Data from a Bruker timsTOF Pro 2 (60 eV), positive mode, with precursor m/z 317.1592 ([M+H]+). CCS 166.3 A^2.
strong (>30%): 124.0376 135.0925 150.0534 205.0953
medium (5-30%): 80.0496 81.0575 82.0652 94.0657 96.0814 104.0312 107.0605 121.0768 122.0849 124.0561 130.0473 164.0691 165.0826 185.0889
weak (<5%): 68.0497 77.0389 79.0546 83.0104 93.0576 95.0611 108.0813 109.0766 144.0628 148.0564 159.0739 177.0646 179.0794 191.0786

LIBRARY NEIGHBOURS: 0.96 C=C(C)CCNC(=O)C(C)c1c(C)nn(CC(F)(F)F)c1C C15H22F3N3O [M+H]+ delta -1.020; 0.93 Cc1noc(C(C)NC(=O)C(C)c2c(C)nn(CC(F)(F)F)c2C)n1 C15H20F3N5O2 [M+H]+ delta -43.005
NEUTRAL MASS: 316.1511
FORMULA: C14H19F3N4O
FRAGMENTS: 205.0953 C9H12F3N2+, 185.0889 C9H11F2N2+, 165.0826 C9H10FN2+, 96.0814 C6H10N+, 80.0496 C5H6N+
RDBE: 6
SMILES: Cc1nn(CC(F)(F)F)c(C)c1C(C)C(=O)NC(C)CC#N
NAME: N-(1-cyanopropan-2-yl)-2-[3,5-dimethyl-1-(2,2,2-trifluoroethyl)-1H-pyrazol-4-yl]propanamide
